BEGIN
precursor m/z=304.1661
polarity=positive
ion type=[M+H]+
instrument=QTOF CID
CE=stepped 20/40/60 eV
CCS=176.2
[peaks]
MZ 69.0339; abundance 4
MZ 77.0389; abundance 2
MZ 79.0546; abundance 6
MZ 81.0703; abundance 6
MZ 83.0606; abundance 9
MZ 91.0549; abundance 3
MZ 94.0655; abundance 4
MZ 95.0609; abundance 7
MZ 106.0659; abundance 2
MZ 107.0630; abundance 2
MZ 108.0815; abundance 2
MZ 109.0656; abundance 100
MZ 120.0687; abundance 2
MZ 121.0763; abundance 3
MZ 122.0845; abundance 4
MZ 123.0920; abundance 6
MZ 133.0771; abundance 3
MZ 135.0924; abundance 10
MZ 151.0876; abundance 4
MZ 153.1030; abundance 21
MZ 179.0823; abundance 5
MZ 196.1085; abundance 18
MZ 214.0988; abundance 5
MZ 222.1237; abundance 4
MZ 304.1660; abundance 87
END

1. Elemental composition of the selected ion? C16H22N3O3+
2. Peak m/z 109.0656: C7H9O+
3. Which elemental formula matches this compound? C16H21N3O3
4. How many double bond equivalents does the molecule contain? 8
5. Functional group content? amide, furan, pyrazole
6. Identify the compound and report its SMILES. N(C(=O)C1CCOC1c1ccnn1C)C(C)c1ccc(C)o1
